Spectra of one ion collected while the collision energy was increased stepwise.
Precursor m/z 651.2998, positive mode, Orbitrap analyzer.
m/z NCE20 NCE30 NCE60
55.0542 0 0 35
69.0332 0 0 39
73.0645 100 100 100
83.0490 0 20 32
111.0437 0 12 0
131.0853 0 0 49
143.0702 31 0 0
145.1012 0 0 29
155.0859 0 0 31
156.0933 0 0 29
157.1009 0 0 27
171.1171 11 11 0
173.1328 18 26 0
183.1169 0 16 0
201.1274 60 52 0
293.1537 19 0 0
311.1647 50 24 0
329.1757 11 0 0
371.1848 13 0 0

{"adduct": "[M+H]+", "formula": "C33H46O13", "np_class": "Terpenoids; Diterpenoids", "smiles": "CCC(C)(OC(C)=O)C(=O)OC1C(OC(C)=O)CC2C(C)(C3CC4C=COC4O3)C(C)CC(OC(C)=O)C2(COC(C)=O)C12CO2", "name": "Clerodendrin b acetate", "reported_from": "Volkameria inermis"}
